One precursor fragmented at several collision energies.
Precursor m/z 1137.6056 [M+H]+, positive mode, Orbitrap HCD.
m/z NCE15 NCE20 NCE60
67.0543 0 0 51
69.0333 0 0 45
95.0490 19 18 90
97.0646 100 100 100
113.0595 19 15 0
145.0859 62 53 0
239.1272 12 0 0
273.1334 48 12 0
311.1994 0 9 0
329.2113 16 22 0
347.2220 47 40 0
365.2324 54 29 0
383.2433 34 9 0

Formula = C55H92O24
Class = Steroids and steroid derivatives / Steroidal glycosides
Smiles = C1(OC2CC(OC)C(OC3CC(OC)C(OC4OC(C)C(OC5OC(CO)C(O)C(O)C5O)C(OC)C4O)C(C)O3)C(C)O2)C(C)OC(OC2CCC3(C)C(=CCC4(O)C3C(O)C(O)C3(C)C(C(C)O)CCC43O)C2)CC1OC
